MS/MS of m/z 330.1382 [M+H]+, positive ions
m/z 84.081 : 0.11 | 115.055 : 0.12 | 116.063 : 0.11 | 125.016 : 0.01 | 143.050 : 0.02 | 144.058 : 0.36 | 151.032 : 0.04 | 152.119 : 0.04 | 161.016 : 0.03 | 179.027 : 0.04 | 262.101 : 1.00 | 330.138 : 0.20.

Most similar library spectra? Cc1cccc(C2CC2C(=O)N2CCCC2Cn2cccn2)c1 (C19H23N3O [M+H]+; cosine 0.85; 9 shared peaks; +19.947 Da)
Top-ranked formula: C18H20ClN3O
Structure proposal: O=C(C1CC1c1cccc(Cl)c1)N1CCCC1Cn1cccn1
MS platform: Bruker timsTOF Pro 2
Collision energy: stepped 20/40/60 eV
Collision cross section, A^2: 183.4
